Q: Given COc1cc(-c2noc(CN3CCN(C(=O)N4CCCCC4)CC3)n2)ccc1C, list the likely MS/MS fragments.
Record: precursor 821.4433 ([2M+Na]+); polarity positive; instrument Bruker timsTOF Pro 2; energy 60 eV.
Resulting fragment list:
(112.0747,56) <C6H10NO+>|(210.1604,999) <C11H20N3O+>|(211.1689,29)|(232.1419,420) <C11H19N3NaO+>|(422.2165,953) <C21H29N5NaO3+>
CCS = 277.0
